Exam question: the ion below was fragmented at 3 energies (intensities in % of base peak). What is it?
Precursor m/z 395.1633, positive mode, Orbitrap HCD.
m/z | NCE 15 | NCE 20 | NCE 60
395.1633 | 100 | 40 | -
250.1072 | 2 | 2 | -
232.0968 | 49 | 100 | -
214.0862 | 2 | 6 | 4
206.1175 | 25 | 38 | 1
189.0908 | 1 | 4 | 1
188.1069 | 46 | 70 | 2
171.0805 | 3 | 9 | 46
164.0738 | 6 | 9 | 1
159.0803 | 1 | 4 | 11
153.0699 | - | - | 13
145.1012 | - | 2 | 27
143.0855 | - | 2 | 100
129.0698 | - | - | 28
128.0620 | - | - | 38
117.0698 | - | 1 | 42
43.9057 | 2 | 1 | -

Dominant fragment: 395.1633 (C19H27N2O5S+) at low energy, 143.0855 (C11H11+) at high energy.
Anyone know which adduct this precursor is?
[M+H]+
Fragment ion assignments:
232.0968 C13H14NO3+, 206.1175 C12H16NO2+, 188.1069 C12H14NO+, 171.0805 C12H11O+, 159.0803 C11H11O+, 153.0699 C12H9+, 145.1012 C11H13+, 143.0855 C11H11+
What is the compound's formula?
C19H26N2O5S
Inferred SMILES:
O=C(O)c1ccccc1C1CCN(C(=O)NCC2CCCCS2(=O)=O)CC1
